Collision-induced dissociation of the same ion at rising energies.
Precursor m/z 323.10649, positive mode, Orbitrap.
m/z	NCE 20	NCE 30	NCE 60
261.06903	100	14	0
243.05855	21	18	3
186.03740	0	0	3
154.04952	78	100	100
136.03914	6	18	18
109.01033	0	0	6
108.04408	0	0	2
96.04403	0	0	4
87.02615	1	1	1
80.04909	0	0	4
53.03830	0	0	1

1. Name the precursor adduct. [M+H]+
2. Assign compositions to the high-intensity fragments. 261.06903 C13H13N2O2S+; 243.05855 C13H11N2OS+; 136.03914 C7H6NO2+
3. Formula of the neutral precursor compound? C15H18N2O4S
4. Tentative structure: C(CNC(=O)c1cccn(C)c1=O)(OCCO)c1cccs1
